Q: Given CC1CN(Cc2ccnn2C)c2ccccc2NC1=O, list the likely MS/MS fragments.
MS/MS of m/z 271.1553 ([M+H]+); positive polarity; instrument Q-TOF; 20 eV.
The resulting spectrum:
strong (above 30% of base peak): m/z 95.061 [C5H7N2+]
medium (5-30%): m/z 133.076 [C8H9N2+], 176.095 [C10H12N2O+], 189.103 [C11H13N2O+], 271.155 [C15H19N4O+]
weak (below 5%): m/z 97.076 [C5H9N2+], 119.061 [C7H7N2+]
